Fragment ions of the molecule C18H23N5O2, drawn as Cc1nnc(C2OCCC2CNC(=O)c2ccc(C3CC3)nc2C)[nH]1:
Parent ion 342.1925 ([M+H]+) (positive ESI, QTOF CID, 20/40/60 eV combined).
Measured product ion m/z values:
peaks = [
    (104.0500, 2),
    (105.0705, 6),
    (115.0549, 5),
    (117.0580, 40),
    (130.0658, 5),
    (131.0735, 8),
    (132.0813, 53),
    (136.0875, 6),
    (154.0984, 7),
    (160.0766, 81),
    (166.0983, 9),
    (189.1028, 5),
    (342.1930, 100)
]
